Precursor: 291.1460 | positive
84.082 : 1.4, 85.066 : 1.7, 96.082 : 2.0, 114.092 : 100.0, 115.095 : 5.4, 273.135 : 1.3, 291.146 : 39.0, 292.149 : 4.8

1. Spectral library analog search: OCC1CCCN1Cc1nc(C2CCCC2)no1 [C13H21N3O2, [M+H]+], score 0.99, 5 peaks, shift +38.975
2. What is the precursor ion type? [M+H]+
3. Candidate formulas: C14H18N4O3 (+2.9 ppm), C12H20F2N4S (+3.6 ppm), C8H19N8O2P (+6.4 ppm); 19 CHNOPSFCl formulas within 10 ppm
4. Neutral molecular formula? C14H18N4O3
5. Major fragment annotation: 114.092 C6H12NO+
6. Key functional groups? amide; alcohol; tertiary amine; benzene ring; pyrrolidine; imidazole
7. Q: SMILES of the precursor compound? O=C(CN1CCCC1CO)Nc1ccc2[nH]c(=O)[nH]c2c1
8. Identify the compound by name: 2-[(2R)-2-(hydroxymethyl)pyrrolidin-1-yl]-N-(2-oxo-2,3-dihydro-1H-1,3-benzodiazol-5-yl)acetamide
9. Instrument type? Bruker timsTOF Pro 2
10. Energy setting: 20/40/60 eV combined
11. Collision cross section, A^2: 176.2
